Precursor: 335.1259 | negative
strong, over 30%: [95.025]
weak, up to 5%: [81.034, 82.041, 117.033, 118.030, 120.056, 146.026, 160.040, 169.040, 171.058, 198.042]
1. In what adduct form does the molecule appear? [M-H]-
2. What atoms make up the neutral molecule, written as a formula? C17H16N6O2
3. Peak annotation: 160.040 C9H6NO2-, 120.056 C6H6N3-, 95.025 C4H3N2O-
4. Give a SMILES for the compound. n1ccnc(Oc2cccc(C(=O)NC3CCc4ncnn4C3)c2)c1
5. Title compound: 3-(pyrazin-2-yloxy)-N-{5H,6H,7H,8H-[1,2,4]triazolo[1,5-a]pyridin-6-yl}benzamide
6. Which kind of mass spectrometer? Bruker timsTOF Pro 2
7. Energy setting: 60 eV
8. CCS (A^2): 185.9
